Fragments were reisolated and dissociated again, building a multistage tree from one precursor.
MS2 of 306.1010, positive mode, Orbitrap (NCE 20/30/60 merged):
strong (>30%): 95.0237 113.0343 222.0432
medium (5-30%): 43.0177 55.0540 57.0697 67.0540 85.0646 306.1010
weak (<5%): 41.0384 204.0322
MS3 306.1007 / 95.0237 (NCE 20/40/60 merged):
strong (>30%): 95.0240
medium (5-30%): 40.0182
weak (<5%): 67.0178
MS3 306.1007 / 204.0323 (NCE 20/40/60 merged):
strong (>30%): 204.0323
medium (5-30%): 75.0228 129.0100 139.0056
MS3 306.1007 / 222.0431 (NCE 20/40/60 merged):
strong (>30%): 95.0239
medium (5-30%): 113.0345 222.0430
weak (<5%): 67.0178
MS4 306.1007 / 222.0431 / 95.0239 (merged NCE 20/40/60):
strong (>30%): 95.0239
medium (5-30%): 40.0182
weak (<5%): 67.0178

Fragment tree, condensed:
C15H17ClN3O2+, minus C11H14ClNO gives C4H3N2O+
C15H17ClN3O2+, minus C5H10O2 gives C10H7ClN3+
C15H17ClN3O2+, minus C5H8O gives C10H9ClN3O+, minus C6H6ClN gives C4H3N2O+
adduct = [M+H]+
formula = C15H16ClN3O2
smiles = c1ccc(NC(=O)c2ccnn2C2CCOCC2)cc1Cl
